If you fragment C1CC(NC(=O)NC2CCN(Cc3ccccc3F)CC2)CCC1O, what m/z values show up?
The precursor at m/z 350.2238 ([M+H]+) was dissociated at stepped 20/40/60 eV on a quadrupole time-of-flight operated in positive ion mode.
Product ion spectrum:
83.0299 / 4, 109.0453 / 100 (C7H6F+), 192.1190 / 46 (C12H15FN+), 209.1454 / 15 (C12H18FN2+), 235.1248 / 26 (C13H16FN2O+), 350.2248 / 76 (C19H29FN3O2+)
Collision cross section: 187.5
